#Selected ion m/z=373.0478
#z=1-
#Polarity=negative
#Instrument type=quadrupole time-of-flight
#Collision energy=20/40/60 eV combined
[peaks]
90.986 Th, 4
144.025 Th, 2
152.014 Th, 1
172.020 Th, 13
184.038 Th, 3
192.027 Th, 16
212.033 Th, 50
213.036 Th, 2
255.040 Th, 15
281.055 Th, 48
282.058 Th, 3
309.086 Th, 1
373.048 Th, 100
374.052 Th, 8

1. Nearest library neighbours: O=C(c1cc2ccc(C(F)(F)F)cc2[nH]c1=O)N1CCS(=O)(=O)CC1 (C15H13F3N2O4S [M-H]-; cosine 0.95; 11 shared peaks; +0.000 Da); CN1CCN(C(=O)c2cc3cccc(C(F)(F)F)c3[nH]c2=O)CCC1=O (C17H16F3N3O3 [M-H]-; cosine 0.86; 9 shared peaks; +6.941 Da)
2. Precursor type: [M-H]-
3. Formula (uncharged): C15H13F3N2O4S
4. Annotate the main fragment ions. 281.055 C13H8F3N2O2-, 212.033 C10H5F3NO-, 192.027 C10H4F2NO-, 172.020 C10H3FNO-, 90.986 C2H3O2S-
5. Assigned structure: O=C(c1cc2cccc(C(F)(F)F)c2[nH]c1=O)N1CCS(=O)(=O)CC1
6. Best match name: 4-[2-oxo-8-(trifluoromethyl)-1,2-dihydroquinoline-3-carbonyl]-1lambda6-thiomorpholine-1,1-dione
